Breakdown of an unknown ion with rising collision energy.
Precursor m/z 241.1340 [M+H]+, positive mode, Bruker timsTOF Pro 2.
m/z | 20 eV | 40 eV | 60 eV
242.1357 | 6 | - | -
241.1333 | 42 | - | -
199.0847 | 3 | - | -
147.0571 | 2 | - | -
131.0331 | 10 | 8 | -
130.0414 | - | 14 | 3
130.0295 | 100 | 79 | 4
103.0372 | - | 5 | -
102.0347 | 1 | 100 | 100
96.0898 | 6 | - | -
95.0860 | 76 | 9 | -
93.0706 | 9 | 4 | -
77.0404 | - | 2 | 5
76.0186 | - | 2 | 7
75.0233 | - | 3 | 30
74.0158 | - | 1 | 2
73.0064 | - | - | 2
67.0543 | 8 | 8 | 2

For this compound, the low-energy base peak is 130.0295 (C8H4NO+) and the high-energy base peak is 102.0347 (C7H4N+).
- Assign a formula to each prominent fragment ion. 130.0295 C8H4NO+, 102.0347 C7H4N+, 95.0860 C7H11+, 75.0233 C6H3+
- Give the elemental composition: C15H16N2O
- Proposed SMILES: N#Cc1cccc(C(=O)NC(C2CC2)C2CC2)c1
